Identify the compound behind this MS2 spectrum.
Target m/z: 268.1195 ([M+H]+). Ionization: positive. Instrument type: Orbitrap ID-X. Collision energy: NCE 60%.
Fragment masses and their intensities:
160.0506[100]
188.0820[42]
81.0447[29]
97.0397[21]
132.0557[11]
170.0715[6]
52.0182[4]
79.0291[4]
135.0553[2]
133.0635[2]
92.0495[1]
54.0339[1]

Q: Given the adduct [M+H]+, what is the neutral mass? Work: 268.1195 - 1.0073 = 267.1122 Da.
Candidates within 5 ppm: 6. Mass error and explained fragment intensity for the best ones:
C6H15ClFN9 -0.3 ppm, 86%
C14H13N5O +0.8 ppm, 100%
C11H14FN5O2 -3.5 ppm, 97%
C14H13N5O (+0.8 ppm, RDBE 11) gives the best fit to the product ions.
Which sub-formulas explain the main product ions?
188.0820 C10H10N3O+, loss of C4H4N2
170.0715 C10H8N3+, loss of C4H6N2O
160.0506 C8H6N3O+, loss of C6H8N2
132.0557 C7H6N3+, loss of C7H8N2O
81.0447 C4H5N2+, loss of C10H9N3O
79.0291 C4H3N2+, loss of C10H11N3O
Fragment-to-structure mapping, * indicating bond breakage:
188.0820 *C(=O)Nc1nc2ccccc2n1CC
160.0506 *C(=O)Nc1nc2ccccc2n1*
132.0557 *Nc1nc2ccccc2n1*
81.0447 *c1cnccn1
The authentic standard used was N-(1-ethyl-1H-1,3-benzodiazol-2-yl)pyrazine-2-carboxamide, C14H13N5O, SMILES CCn1c(NC(=O)c2cnccn2)nc2ccccc21.
